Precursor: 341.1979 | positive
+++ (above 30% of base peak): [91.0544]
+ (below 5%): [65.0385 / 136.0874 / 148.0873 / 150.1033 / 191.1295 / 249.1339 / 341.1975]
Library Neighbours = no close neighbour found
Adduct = [M+H]+
Formula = C19H24N4O2
Smiles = Cc1ccc(N2CCCN(C(=O)COCc3ccccc3)CC2)nn1
Instrument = Bruker timsTOF Pro 2
Collision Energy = 40 eV
Ccs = 170.8
